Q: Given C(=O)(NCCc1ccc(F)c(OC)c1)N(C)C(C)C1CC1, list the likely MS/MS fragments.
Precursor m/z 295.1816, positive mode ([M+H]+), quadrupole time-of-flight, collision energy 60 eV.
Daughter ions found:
m/z          Rel. Int.    annotation
70.066       12           C4H8N+
71.074       22           C4H9N+
77.039       50
89.039       10           C7H5+
90.047       15           C7H6+
91.055       14
100.113      21           C6H14N+
101.039      20           C8H5+
103.055      61
109.045      98           C7H6F+
118.042      20           C8H6O+
121.045      14           C8H6F+
122.053      10           C8H7F+
137.040      26           C8H6FO+
138.048      100          C8H7FO+
153.072      26           C9H10FO+
CCS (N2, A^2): 167.9
